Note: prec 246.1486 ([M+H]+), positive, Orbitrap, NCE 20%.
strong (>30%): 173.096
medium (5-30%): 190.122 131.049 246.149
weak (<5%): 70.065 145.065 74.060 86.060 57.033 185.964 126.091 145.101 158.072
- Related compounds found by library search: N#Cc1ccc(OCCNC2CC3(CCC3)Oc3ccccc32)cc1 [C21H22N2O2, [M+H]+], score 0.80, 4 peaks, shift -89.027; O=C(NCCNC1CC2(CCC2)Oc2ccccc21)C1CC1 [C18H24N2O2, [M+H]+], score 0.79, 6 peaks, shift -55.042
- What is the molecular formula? C15H19NO2
- What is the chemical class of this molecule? Organoheterocyclic compounds > Coumarans
- Structure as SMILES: CCC(=O)NCC1CC1c1cccc2c1CCO2
- Proper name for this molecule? Tasimelteon
